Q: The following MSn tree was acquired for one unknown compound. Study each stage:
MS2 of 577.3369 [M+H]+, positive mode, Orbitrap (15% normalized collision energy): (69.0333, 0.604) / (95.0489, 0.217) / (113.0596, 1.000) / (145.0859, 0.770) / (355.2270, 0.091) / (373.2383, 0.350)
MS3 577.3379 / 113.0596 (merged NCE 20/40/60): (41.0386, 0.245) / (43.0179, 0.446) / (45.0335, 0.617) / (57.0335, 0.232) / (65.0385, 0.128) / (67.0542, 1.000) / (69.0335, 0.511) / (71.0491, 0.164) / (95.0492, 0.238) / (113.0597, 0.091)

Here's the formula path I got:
C32H49O9+, minus C26H40O7 gives C6H9O2+
FORMULA	C32H48O9
CLASS	Steroids and steroid derivatives / Steroid lactones
NP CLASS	Terpenoids; Steroids; Cardenolides
NAME	Oleandrin
SMILES	CC1OC(OC2CCC3(C)C(CCC4C3CCC3(C)C(C5=CC(=O)OC5)C(OC(C)=O)CC43O)C2)CC(OC)C1O
REPORTED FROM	Nerium oleander, Plumeria obtusa
